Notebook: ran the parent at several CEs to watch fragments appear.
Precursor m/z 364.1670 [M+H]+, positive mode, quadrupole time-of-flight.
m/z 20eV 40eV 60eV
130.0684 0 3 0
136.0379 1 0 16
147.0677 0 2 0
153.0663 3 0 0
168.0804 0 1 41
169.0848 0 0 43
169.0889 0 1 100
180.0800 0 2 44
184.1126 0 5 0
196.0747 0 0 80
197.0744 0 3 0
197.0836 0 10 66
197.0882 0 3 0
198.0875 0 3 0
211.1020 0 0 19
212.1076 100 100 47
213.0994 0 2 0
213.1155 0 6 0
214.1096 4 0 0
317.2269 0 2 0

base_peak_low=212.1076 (C14H14NO+); base_peak_high=169.0889 (C12H11N+)
Question: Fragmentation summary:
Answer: 212.1076 C14H14NO+, 211.1020 C14H13NO+, 197.0836 C13H11NO+, 180.0800 C13H10N+, 169.0889 C12H11N+, 168.0804 C12H10N+
Question: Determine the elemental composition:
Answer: C21H21N3O3
Question: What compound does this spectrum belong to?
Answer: 3-[4-(5-methoxy-1H-indol-3-yl)-1,2,3,6-tetrahydropyridine-1-carbonyl]-6-methyl-1,2-dihydropyridin-2-one
Question: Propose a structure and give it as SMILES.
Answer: COc1ccc2[nH]cc(C3=CCN(C(=O)c4ccc(C)[nH]c4=O)CC3)c2c1
